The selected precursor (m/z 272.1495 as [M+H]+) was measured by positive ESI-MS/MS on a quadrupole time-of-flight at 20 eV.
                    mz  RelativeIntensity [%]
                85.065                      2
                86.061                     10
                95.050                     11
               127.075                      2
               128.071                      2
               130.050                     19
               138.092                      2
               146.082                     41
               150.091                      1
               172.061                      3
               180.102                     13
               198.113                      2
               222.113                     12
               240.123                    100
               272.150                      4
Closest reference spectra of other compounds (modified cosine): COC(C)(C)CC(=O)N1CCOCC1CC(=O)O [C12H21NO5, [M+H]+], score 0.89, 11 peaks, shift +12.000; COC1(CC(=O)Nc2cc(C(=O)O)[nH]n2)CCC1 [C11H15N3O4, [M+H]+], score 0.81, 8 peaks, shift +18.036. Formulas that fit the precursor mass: C13H21NO5 (+0.9 ppm), C11H23F2NO2S (+1.7 ppm), C14H17N5O (-4.0 ppm), C8H22ClN5O3 (+4.1 ppm); 12 CHNOPSFCl formulas within 10 ppm. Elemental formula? C13H21NO5. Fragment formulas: 240.123 C12H18NO4+, 146.082 C6H12NO3+, 130.050 C5H8NO3+. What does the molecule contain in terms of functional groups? carboxylic acid; amide; methoxy; morpholine. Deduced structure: C1COCC(CC(=O)O)N1C(=O)CC1(OC)CCC1.
